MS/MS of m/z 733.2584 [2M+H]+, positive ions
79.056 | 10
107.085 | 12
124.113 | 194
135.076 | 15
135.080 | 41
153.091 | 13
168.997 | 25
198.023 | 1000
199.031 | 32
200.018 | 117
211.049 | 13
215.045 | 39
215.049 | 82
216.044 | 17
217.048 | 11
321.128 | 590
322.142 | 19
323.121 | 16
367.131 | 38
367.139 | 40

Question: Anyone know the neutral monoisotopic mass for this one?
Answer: 366.1249
Question: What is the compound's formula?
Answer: C17H22N2O5S
Question: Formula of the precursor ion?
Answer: C34H45N4O10S2+
Question: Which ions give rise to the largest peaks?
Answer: 198.023 C8H8NO3S+, 135.080 C9H11O+, 124.113 C8H14N+
Question: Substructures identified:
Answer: carboxylic acid; amide; sulfonamide; benzene ring; pyrrolidine
Question: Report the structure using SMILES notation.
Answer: CNS(=O)(=O)c1cccc(C(=O)N2C(C(=O)O)CC3CCCCC32)c1
Question: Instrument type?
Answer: Bruker timsTOF Pro 2
Question: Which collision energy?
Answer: 60 eV
Question: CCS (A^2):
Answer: 258.3
